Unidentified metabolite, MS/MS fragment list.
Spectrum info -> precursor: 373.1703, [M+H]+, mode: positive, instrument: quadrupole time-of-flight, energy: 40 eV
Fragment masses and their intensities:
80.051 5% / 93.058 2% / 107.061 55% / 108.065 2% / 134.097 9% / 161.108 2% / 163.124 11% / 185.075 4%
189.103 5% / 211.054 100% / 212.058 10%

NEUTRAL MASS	372.1620
PRECURSOR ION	C19H25N4O2S+
FRAGMENTS	189.103 C11H13N2O+; 185.075 C8H13N2OS+; 163.124 C10H15N2+; 134.097 C9H12N+; 107.061 C6H7N2+; 80.051 C5H6N+
FORMULA	C19H24N4O2S
RDBE	10
GROUPS	urea; pyridine; thiazole
SMILES	CC1(C)CN(C(=O)Nc2ncc(C3CCOCC3)s2)C1c1ccncc1
